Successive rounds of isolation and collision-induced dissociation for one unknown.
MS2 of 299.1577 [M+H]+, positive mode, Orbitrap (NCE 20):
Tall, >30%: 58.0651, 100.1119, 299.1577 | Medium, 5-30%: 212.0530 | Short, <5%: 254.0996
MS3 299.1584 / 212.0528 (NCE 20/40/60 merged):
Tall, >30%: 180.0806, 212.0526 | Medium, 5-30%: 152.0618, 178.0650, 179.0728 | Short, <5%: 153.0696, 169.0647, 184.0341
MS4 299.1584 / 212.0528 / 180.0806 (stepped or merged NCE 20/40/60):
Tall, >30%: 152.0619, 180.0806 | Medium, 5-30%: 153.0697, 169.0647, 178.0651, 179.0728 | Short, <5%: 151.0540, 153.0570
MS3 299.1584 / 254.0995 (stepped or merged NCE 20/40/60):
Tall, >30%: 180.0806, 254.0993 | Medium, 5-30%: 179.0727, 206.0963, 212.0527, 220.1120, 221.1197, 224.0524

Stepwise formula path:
C18H23N2S+, minus C5H13N gives C13H10NS+, minus S gives C13H10N+
C18H23N2S+, minus C2H7N gives C16H16NS+
Q: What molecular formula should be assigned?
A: C18H22N2S
Q: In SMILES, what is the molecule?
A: CC(CN(C)C)CN1c2ccccc2Sc2ccccc21
Q: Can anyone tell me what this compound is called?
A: trimeprazine
